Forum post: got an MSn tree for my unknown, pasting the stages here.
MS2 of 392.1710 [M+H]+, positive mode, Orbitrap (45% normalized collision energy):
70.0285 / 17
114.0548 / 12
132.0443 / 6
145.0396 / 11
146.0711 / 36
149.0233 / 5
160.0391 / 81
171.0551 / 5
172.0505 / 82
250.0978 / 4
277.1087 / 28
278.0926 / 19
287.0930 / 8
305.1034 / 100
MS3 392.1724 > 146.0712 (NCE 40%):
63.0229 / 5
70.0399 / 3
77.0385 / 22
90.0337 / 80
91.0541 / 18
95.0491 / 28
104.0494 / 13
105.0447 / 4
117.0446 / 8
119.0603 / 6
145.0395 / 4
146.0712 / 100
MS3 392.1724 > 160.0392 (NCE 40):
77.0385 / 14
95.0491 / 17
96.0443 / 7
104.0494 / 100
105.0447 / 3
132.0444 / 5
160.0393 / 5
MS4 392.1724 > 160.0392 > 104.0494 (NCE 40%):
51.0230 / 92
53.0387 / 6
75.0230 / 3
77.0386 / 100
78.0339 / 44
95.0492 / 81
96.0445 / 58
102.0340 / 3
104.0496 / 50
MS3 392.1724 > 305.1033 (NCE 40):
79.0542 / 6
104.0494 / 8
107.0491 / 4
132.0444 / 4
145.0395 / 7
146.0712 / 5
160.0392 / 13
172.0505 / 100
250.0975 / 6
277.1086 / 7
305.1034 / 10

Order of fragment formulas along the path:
C21H22N5O3+ -(C13H14N2O3)-> C8H8N3+
C21H22N5O3+ -(C12H16N4O)-> C9H6NO2+ -(C2O2)-> C7H6N+
C21H22N5O3+ -(C4H9NO)-> C17H13N4O2+
Formula: C21H21N5O3
Smiles: Cc1c(NC(=O)c2ccc(-n3cnnc3)cc2)cccc1C(=O)N1CCOCC1
